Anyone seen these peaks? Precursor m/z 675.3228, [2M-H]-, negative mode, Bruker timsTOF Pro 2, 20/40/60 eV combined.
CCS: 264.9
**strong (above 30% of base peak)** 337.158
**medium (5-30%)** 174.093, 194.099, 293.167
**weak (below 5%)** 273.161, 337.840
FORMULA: C17H23FN2O4
SMILES: CC(C)CC(=O)Nc1ccc(C(=O)NC(C(=O)O)C(C)C)cc1F
NAME: (2S)-2-{[3-fluoro-4-(3-methylbutanamido)phenyl]formamido}-3-methylbutanoic acid
